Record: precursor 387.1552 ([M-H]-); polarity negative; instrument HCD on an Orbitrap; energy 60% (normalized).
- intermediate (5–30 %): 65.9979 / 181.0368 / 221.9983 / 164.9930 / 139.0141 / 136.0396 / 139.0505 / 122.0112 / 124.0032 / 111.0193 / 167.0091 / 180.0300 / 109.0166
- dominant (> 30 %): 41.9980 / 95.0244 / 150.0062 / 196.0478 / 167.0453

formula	C20H24N2O6
smiles	c1ccccc1COc1c(C(=O)OCC)n(NC(=O)OC(C)(C)C)ccc1=O
